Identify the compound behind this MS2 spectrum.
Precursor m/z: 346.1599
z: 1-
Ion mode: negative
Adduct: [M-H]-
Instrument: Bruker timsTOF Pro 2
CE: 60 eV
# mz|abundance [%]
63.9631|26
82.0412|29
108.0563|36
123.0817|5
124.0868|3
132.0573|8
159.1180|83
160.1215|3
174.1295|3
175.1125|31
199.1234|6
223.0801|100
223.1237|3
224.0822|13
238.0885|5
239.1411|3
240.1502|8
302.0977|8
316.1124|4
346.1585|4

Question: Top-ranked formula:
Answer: C18H25N3O2S
Question: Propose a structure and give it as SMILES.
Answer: O=S(=O)(Nc1ccnn1C(C)C)c1ccc(C2CCCCC2)cc1
Question: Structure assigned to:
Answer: 4-cyclohexyl-N-[1-(propan-2-yl)-1H-pyrazol-5-yl]benzene-1-sulfonamide
